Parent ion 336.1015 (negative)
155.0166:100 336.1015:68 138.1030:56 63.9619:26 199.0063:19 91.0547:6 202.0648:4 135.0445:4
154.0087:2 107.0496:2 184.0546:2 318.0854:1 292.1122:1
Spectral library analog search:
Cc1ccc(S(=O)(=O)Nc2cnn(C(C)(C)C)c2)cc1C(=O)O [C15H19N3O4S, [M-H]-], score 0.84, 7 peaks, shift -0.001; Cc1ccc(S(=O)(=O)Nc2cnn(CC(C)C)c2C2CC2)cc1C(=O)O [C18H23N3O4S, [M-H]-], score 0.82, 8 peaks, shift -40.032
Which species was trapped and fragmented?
[M-H]-
Mass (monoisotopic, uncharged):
337.1096
From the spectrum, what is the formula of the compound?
C15H19N3O4S
Connectivity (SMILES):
Cc1ccc(S(=O)(=O)Nc2cc(C(C)(C)C)[nH]n2)cc1C(=O)O
MS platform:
Orbitrap ID-X
Which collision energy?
merged NCE 20/30/60
